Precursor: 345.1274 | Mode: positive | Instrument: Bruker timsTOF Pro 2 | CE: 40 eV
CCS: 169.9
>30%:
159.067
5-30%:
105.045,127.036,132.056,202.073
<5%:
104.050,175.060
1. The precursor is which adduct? [M+H]+
2. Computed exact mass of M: 344.1197
3. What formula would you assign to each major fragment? 202.073 C9H8N5O+; 159.067 C8H7N4+; 132.056 C7H6N3+
4. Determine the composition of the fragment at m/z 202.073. C9H8N5O+
5. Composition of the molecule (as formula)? C16H14F2N6O
6. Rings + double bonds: 12
7. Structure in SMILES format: O=C(NCc1cc(F)ccc1F)NCc1cccnc1-n1cncn1
